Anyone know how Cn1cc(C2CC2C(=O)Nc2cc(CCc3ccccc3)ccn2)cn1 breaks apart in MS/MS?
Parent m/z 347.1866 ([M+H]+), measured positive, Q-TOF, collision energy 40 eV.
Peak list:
# over 30%
199.124 108.069 121.077 237.139
# 5 to 30%
146.084 149.071 94.066 265.134 225.103 174.079 80.050 134.048 237.114
# up to 5%
182.097 155.086
CCS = 192.8
